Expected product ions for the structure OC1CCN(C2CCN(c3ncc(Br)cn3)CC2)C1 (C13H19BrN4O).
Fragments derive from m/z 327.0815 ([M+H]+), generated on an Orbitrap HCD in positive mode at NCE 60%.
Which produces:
<ms2>
  <peak Mz="55.0542" rel="4"/>
  <peak Mz="173.9664" rel="5"/>
  <peak Mz="174.9501" rel="4"/>
  <peak Mz="185.9662" rel="100"/>
  <peak Mz="211.9819" rel="60"/>
  <peak Mz="240.0133" rel="29"/>
</ms2>
